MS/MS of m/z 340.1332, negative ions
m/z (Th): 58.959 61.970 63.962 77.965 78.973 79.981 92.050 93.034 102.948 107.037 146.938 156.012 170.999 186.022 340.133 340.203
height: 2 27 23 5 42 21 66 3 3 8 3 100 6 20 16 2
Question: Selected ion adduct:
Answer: [M-H]-
Question: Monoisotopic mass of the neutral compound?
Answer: 341.1409
Question: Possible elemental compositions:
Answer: C15H23N3O4S (-1.3 ppm), C12H21F2N3O6 (+1.9 ppm), C16H24FN3S2 (+2.7 ppm); 26 CHNOPSFCl formulas within 5 ppm
Question: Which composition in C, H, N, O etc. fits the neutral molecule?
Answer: C15H23N3O4S
Question: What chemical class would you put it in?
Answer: Benzenoids > Benzene and substituted derivatives > Benzenesulfonamides
Question: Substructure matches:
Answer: amide; methoxy; tertiary amine; sulfonamide; benzene ring; pyrrolidine
Question: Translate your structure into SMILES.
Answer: CCN1CCCC1CNC(=O)c1cc(S(N)(=O)=O)ccc1OC
Question: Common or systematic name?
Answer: Levosulpiride
Question: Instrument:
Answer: Orbitrap ID-X, MSn scans merged into one pseudo-MS2
Question: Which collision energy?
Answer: NCE 20/30/40/45/60 merged
